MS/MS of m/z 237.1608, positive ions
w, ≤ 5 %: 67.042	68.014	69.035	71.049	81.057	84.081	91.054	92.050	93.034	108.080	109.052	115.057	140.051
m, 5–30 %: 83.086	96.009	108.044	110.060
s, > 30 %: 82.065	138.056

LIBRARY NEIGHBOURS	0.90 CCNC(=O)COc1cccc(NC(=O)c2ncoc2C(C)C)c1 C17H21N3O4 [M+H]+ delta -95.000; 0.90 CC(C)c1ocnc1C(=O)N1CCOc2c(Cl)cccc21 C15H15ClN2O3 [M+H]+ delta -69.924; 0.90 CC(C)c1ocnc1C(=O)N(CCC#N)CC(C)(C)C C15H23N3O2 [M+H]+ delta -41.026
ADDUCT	[M+H-H2O]+
NEUTRAL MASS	254.1630
CANDIDATE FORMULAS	C13H22N2O3 (+4.1 ppm), C11H24F2N2S (+5.0 ppm), C7H23N6O2P (+8.2 ppm); 7 CHNOPSFCl formulas within 10 ppm
FORMULA	C13H22N2O3
FRAGMENTS	138.056 C7H8NO2+, 110.060 C6H8NO+, 108.044 C6H6NO+, 96.009 C4H2NO2+, 92.050 C6H6N+, 83.086 C6H11+, 82.065 C5H8N+, 71.049 C4H7O+
SMILES	CC(C)c1ocnc1C(=O)NCC(C)(O)C(C)C
INSTRUMENT	Bruker timsTOF Pro 2
COLLISION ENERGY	60 eV
CCS	151.7
